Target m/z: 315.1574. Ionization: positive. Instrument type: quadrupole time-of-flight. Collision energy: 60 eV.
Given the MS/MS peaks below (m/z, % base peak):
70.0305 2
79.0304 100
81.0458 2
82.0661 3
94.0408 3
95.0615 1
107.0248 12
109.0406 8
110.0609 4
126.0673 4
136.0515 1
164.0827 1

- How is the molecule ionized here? [M+H]+
- Give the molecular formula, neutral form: C15H18N6O2
- Which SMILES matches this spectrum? c1cc(OC)nc(NC2CCN(C(=O)c3cnccn3)CC2)n1
